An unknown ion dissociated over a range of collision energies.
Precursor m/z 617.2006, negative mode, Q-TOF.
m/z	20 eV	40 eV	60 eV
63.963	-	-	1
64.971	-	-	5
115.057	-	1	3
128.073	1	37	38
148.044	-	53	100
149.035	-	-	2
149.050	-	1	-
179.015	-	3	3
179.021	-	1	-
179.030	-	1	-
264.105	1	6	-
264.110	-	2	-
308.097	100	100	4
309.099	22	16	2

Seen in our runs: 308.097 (C15H18NO4S-) tops the low-energy scan, 148.044 (C5H10NO2S-) tops the high-energy scan.
{"adduct": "[2M-H]-", "fragments": "308.097 C15H18NO4S-; 148.044 C5H10NO2S-; 128.073 C6H10NO2-", "formula": "C15H19NO4S", "smiles": "O=C(O)C1CCCN(S(=O)(=O)C2Cc3ccccc3C2)C1"}
